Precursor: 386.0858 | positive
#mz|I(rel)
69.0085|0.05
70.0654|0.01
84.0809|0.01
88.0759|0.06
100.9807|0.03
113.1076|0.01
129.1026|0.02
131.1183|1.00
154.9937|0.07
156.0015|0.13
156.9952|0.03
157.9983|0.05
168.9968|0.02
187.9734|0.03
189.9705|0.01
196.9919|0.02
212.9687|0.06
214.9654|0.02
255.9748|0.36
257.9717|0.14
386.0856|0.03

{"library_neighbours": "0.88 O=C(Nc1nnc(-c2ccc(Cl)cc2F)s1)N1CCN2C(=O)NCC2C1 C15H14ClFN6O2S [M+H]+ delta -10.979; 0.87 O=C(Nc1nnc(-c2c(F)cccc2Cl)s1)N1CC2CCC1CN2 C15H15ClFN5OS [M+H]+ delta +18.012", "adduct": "[M+H]+", "formula": "C15H17ClFN5O2S", "fragments": "255.9748 C9H4ClFN3OS+, 212.9687 C8H3ClFN2S+, 131.1183 C6H15N2O+, 88.0759 C4H10NO+, 69.0085 C2HN2O+", "smiles": "O=C(Nc1nnc(-c2c(F)cccc2Cl)s1)N1CCN(CCO)CC1", "instrument": "Bruker timsTOF Pro 2", "collision_energy": "stepped 20/40/60 eV", "ccs": "195.7"}
